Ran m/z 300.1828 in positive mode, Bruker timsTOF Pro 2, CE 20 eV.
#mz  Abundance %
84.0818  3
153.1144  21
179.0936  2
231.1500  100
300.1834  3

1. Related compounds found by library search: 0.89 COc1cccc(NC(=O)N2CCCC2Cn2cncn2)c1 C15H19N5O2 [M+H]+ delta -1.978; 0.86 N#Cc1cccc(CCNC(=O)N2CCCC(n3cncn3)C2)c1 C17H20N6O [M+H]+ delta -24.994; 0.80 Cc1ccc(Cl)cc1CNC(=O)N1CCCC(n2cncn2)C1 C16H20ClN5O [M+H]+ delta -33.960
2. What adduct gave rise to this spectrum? [M+H]+
3. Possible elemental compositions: C16H21N5O (+3.1 ppm), C12H26FNO6 (+3.7 ppm), C10H23F2N5O3 (-4.6 ppm), C12H27ClFN3O2 (-6.9 ppm); 15 CHNOPSFCl formulas within 10 ppm
4. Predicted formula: C16H21N5O
5. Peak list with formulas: 231.1500 C14H19N2O+; 153.1144 C7H13N4+; 84.0818 C5H10N+
6. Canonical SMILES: O=C(NCCc1ccccc1)N1CCCC1Cn1cncn1
7. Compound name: N-(2-phenylethyl)-2-[(1H-1,2,4-triazol-1-yl)methyl]pyrrolidine-1-carboxamide
